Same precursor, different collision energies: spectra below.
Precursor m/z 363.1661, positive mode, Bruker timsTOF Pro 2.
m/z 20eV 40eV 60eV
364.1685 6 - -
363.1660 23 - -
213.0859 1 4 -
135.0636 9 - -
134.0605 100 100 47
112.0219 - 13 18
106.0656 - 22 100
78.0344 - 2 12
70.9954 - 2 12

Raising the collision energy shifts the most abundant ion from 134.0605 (C8H8NO+) to 106.0656 (C7H8N+).
{"adduct": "[M+H]+", "fragments": "134.0605 C8H8NO+, 112.0219 C5H6NS+, 106.0656 C7H8N+, 78.0344 C5H4N+", "formula": "C18H23FN4OS", "smiles": "Cc1nc(CN2CC(F)CC2CNC(=O)CCc2ccccn2)cs1", "name": "N-{[(2S,4S)-4-fluoro-1-[(2-methyl-1,3-thiazol-4-yl)methyl]pyrrolidin-2-yl]methyl}-3-(pyridin-2-yl)propanamide"}
